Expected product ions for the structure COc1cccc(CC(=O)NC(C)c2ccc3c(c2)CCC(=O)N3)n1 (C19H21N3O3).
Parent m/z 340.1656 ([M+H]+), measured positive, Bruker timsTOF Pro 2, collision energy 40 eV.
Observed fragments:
174.0919 100
132.0811 6
122.0606 5
146.0972 5
146.0608 3
